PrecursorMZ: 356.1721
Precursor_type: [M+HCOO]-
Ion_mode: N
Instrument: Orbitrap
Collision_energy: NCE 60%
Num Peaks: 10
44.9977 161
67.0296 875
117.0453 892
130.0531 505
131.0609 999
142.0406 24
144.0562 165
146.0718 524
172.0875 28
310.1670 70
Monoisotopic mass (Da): 311.1746. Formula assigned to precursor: C18H22N5O3-. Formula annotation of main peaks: 131.0609 C8H7N2-; 117.0453 C7H5N2-; 67.0296 C3H3N2-. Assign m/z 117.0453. C7H5N2-. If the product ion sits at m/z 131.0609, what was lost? C10H15N3O3. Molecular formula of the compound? C17H21N5O. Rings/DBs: 10. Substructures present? alcohol; secondary amine; benzene ring; pyrazole. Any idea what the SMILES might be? C1(NCc2cccc3cn[nH]c23)CC(Cn2cccn2)CC1O.
